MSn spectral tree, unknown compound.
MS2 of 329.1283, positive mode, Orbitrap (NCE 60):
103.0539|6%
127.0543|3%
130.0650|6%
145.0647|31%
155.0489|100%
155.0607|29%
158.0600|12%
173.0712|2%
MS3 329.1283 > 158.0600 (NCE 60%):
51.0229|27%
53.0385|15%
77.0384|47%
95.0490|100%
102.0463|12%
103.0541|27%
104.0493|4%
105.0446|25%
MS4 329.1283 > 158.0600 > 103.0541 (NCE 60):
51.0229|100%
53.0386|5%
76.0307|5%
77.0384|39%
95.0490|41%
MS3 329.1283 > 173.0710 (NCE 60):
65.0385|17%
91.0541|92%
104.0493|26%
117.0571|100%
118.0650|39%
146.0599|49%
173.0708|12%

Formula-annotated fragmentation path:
C21H17N2O2+ -(C11H9NO)-> C10H8NO+ -(C2HNO)-> C8H7+
C21H17N2O2+ -(C11H8O)-> C10H9N2O+
Q: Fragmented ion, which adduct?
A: [M+H]+
Q: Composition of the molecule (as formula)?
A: C21H16N2O2
Q: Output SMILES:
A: c1(C(=O)NCc2cncc(-c3ccco3)c2)cccc2ccccc12
